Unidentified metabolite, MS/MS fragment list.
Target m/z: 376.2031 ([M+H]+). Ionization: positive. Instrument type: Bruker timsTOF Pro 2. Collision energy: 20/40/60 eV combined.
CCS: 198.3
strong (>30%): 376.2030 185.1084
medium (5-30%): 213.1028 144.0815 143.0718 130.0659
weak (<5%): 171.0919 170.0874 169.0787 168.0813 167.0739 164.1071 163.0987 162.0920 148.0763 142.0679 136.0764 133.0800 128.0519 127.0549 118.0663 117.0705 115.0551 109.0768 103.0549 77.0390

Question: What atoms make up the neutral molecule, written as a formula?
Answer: C23H25N3O2
Question: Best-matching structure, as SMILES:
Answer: COc1ccc2c(c1)CCCN2C(=O)Cc1c(C)nn(-c2ccccc2)c1C
